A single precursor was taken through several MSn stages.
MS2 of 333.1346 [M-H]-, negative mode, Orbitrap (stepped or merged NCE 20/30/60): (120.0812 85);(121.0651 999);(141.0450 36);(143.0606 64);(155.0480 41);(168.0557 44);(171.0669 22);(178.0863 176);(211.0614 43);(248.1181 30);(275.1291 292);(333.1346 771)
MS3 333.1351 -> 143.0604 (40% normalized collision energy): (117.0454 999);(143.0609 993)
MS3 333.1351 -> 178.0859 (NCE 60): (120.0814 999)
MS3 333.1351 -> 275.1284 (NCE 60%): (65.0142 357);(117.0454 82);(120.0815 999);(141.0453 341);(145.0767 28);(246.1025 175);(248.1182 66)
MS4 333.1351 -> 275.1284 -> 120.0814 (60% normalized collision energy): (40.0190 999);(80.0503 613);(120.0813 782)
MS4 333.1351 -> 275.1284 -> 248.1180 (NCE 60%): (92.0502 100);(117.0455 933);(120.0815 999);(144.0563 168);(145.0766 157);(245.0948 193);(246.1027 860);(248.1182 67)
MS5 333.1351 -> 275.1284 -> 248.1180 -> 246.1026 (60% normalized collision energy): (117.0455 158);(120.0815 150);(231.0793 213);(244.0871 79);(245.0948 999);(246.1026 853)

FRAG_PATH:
C19H17N4O2- -(C10H10N2O2)-> C9H7N2-
C19H17N4O2- -(C2H2O2)-> C17H15N4- -(C9H5N3)-> C8H10N-
C19H17N4O2- -(C2H2O2)-> C17H15N4- -(CHN)-> C16H14N3- -(H2)-> C16H12N3-
Which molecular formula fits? C19H18N4O2. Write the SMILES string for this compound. n1cc(C=NNC(=O)COc2cc(C)cc(C)c2)nc2ccccc12.
